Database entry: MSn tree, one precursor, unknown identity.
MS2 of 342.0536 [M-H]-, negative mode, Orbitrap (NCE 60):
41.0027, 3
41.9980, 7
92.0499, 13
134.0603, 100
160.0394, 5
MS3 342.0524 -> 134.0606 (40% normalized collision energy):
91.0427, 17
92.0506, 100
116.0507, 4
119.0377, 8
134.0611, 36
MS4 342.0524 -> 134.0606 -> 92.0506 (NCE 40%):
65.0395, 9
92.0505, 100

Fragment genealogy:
C18H13ClNO4- -(C10H5ClO3)-> C8H8NO- -(C2H2O)-> C6H6N-
formula: C18H14ClNO4
smiles: C1(=O)OC(C(=O)Nc2ccc(C(C)=O)cc2)Cc2ccc(Cl)cc21
